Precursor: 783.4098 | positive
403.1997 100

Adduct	[2M+Na]+
Formula	C23H28N2O3
Precursor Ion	C46H56N4NaO6+
Instrument	Bruker timsTOF Pro 2
Collision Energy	20/40/60 eV combined
Ccs	276.0
